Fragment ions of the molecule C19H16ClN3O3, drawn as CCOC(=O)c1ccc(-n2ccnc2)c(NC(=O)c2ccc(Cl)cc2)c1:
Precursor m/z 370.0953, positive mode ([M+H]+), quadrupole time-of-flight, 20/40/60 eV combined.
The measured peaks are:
large (30-100%): 110.9999, 138.9950, 324.0541, 370.0963 | medium (5-30%): 202.0617, 262.0736, 274.0270, 342.0645, 352.0851 | small (0-5%): 75.0231, 186.0665, 218.0835, 228.0212, 288.0772
